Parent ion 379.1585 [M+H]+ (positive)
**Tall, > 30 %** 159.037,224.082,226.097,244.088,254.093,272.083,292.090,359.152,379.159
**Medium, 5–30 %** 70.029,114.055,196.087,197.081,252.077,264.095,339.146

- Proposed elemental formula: C18H20F2N4O3
- Contained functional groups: amide, benzene ring, morpholine, pyrazole
- Annotation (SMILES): c1(C(F)F)nn(C)cc1C(=O)Nc1ccc(C)c(C(=O)N2CCOCC2)c1
- Instrument: Bruker timsTOF Pro 2
- Collision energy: stepped 20/40/60 eV
- Collision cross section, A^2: 190.7
